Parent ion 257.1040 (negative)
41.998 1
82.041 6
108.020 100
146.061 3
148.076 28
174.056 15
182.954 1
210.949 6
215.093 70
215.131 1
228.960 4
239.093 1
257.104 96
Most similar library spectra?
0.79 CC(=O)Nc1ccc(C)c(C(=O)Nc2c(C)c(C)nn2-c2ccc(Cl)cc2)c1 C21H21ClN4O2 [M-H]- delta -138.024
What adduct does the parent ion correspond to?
[M-H]-
What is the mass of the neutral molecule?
258.1117
So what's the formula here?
C13H14N4O2
What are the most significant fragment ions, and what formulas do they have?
215.093 C11H11N4O-; 148.076 C9H10NO-; 108.020 C4H2N3O-
What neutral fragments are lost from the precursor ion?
C2H2O (ketene) to 215.093
Can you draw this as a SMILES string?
n1ccc(NC(=O)C(NC(C)=O)c2ccccc2)[nH]1
Instrument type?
Orbitrap ID-X
Which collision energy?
NCE 20%
